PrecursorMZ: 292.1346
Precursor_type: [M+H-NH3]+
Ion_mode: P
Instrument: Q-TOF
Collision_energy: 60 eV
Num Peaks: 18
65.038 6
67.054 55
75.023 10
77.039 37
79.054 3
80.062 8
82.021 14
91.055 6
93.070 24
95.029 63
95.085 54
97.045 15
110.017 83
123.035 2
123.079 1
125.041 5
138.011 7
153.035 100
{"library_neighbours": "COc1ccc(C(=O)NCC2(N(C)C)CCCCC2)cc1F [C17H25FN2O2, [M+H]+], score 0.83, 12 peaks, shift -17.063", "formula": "C16H21FN2O3", "groups": "amide, methoxy, benzene ring, aryl fluoride", "smiles": "COc1ccc(C(=O)NC2CCCCCC2C(N)=O)c(F)c1"}
